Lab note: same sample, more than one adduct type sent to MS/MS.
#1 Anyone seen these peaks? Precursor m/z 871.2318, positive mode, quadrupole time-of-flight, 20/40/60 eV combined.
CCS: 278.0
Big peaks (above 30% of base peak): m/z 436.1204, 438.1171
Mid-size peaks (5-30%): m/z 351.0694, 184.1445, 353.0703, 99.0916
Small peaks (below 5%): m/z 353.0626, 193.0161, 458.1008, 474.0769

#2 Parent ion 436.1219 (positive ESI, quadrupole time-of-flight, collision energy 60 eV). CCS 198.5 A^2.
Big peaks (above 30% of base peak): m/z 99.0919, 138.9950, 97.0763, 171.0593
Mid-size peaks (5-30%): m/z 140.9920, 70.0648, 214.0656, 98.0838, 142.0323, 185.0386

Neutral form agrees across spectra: 435.1123 from 871.2318 as [2M+H]+, 435.1146 from 436.1219 as [M+H]+.
What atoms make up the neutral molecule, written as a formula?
C19H22ClN5O3S
Can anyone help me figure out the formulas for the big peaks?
from the [M+H]+ precursor, 171.0593 C7H11N2OS+; 99.0919 C5H11N2+; 98.0838 C5H10N2+; 97.0763 C5H9N2+; 70.0648 C4H8N+
Predicted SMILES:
O=C(CN1CCN(C(=O)CSc2nnc(-c3ccccc3Cl)o2)CC1)NC1CC1
Which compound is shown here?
2-[4-(2-{[5-(2-chlorophenyl)-1,3,4-oxadiazol-2-yl]sulfanyl}acetyl)piperazin-1-yl]-N-cyclopropylacetamide
